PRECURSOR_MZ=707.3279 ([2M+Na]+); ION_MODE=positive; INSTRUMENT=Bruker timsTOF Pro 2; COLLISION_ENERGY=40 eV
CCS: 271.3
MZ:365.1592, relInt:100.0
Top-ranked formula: C18H22N4O3. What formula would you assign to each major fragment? 365.1592 C18H22N4NaO3+.
